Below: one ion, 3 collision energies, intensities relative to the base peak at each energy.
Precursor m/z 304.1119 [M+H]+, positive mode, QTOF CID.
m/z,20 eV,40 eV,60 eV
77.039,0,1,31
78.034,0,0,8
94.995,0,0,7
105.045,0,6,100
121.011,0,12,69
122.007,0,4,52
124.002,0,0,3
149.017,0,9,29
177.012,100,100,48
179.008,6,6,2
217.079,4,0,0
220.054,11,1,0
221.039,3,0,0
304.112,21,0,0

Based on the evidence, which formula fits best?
C15H17N3O2S
Assigned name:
8-[5-(1H-pyrazol-3-yl)thiophene-2-carbonyl]-5-oxa-8-azaspiro[2.6]nonane
Translate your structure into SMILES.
O=C(c1ccc(-c2cc[nH]n2)s1)N1CCOCC2(CC2)C1
